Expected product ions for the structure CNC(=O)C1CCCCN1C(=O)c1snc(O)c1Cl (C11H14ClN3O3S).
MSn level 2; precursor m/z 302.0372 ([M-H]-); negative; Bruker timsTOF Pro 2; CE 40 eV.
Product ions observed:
+++ (30-100%):
90.9404, 133.9468
++ (5-30%):
69.9749, 97.9697
+ (0-5%):
73.9696, 235.0166
CCS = 227.5
